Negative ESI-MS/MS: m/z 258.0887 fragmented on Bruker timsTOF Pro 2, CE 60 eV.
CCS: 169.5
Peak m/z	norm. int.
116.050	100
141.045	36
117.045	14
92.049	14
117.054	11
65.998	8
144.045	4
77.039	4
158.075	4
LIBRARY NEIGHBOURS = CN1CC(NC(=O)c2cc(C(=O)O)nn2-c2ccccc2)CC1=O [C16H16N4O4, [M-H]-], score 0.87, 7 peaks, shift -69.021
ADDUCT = [M-H]-
CANDIDATE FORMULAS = C13H13N3O3 (+1.1 ppm), C10H17ClF3NO (+3.5 ppm), C9H17F3NO2P (+4.2 ppm), C12H18ClNO3 (-6.0 ppm), C8H19FNO5P (-9.7 ppm); 21 CHNOPSFCl formulas within 10 ppm
FORMULA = C13H13N3O3
FRAGMENTS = 141.045 C9H5N2-, 77.039 C6H5-, 65.998 C3NO-
GROUPS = carboxylic acid, amide, benzene ring, pyrazole
SMILES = O=C(O)CNC(=O)c1cn(-c2ccccc2)nc1C
